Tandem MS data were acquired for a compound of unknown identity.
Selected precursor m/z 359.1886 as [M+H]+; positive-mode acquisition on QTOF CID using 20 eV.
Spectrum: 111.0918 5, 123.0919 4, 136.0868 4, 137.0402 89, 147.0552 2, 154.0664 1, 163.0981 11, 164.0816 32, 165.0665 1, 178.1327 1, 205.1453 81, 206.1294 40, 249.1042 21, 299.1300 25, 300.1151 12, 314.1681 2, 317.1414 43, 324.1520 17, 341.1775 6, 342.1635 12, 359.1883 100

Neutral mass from [M+H]+: 359.1886 - 1.0073 = 358.1813 Da.
Of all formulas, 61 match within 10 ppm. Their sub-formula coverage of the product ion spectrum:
C16H24F2N4O3 -0.9 ppm, 62%
C10H25F2N8O2P +2.0 ppm, 64%
C19H23FN4O2 +2.3 ppm, 78%
C14H24ClFN8 +4.7 ppm, 57%
C12H20F2N10O +6.6 ppm, 72%
Since C19H23FN4O2 explains more fragment intensity than any rival, it was chosen (+2.3 ppm, RDBE 10).
Annotated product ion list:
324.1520 C19H19FN3O+, loss of H5NO
317.1414 C16H18FN4O2+, loss of propene (C3H6)
299.1300 C16H16FN4O+, loss of C3H8O
249.1042 C13H14FN2O2+, loss of C6H10N2
205.1453 C11H17N4+, loss of C8H7FO2
164.0816 C8H10N3O+, loss of C11H14FNO
137.0402 C8H6FO+, loss of C11H18N4O
Substructures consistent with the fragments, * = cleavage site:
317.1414 *n1nccc1C1NC(=O)CCC1NC(=O)c1ccc(C)c(F)c1
299.1300 *NC(c1ccnn1C(C)C)C(*)NC(=O)c1ccc(C)c(F)c1
249.1042 *C1NC(=O)CCC1NC(=O)c1ccc(C)c(F)c1
137.0402 *C(=O)c1ccc(C)c(F)c1
Identification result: rac-3-fluoro-4-methyl-N-[(2R,3R)-6-oxo-2-[1-(propan-2-yl)-1H-pyrazol-5-yl]piperidin-3-yl]benzamide (C19H23FN4O2) with SMILES Cc1ccc(C(=O)NC2CCC(=O)NC2c2ccnn2C(C)C)cc1F.
